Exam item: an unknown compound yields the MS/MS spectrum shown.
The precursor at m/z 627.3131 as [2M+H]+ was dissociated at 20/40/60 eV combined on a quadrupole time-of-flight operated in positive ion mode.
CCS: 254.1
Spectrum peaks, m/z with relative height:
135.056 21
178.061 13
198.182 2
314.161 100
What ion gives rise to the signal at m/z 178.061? C8H8N3O2+. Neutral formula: C16H19N5O2. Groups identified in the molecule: amide; pyridine; pyrimidine. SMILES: CCn1cnc2c(c1=O)CCN(C(=O)c1ccc(NC)nc1)C2. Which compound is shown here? 3-ethyl-7-[6-(methylamino)pyridine-3-carbonyl]-3H,4H,5H,6H,7H,8H-pyrido[3,4-d]pyrimidin-4-one.
